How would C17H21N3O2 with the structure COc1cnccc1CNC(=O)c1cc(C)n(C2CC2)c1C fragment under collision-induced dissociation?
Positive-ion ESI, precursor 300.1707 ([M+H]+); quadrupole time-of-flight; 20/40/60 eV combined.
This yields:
- '300.171': 100
- '162.093': 77
- '136.113': 7
- '121.053': 6
- '120.045': 6
- '122.060': 3
- '91.055': 3
- '134.097': 3
- '137.072': 3
- '77.039': 2
- '94.066': 2
- '108.045': 2
- '93.058': 2
Ion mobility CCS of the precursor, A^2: 180.9
